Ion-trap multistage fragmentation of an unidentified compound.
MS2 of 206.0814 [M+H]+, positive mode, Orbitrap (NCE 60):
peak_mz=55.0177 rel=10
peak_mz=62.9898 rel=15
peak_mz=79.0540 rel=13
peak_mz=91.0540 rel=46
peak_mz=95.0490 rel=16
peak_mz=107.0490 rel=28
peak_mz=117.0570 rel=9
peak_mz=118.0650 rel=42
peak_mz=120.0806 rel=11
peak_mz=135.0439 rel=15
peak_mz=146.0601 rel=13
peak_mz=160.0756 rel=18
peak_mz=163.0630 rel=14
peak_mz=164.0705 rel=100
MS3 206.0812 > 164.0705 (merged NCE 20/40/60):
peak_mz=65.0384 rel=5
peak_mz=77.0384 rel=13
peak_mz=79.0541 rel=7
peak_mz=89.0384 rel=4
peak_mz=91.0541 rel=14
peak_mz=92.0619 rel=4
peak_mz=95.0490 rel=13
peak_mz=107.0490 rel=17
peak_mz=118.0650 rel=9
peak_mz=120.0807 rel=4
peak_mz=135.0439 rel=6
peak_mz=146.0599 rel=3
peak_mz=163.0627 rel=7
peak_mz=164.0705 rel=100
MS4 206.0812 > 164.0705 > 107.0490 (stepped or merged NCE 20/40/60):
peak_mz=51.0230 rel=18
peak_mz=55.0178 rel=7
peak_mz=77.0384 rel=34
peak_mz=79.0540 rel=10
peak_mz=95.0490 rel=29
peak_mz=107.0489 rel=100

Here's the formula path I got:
C11H12NO3+ -(C2H2O)-> C9H10NO2+ -(C2H3NO)-> C7H7O+
What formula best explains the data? C11H11NO3. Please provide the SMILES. CN1C(=O)CCc2cc(C(=O)O)ccc21.
